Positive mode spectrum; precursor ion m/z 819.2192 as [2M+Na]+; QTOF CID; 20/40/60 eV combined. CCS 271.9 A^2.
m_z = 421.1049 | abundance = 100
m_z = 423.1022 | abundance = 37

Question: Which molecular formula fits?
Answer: C20H19ClN4O3
Question: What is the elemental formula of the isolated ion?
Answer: C40H38Cl2N8NaO6+
